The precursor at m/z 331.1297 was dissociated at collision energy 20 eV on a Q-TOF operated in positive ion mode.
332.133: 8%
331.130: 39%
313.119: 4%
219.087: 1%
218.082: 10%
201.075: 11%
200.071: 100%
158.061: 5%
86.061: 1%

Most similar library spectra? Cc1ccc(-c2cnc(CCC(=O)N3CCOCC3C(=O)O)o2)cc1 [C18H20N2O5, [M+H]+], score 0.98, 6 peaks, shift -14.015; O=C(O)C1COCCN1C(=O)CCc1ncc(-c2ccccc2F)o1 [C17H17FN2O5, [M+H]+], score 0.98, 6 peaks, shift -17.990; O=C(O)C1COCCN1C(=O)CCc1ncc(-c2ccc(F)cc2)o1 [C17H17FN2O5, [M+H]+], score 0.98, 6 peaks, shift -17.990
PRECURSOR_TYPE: [M+H]+
Neutral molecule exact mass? 330.1216
Which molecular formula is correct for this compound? C17H18N2O5
What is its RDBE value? 10
Which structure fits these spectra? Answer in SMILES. O=C(O)C1COCCN1C(=O)CCc1ncc(-c2ccccc2)o1
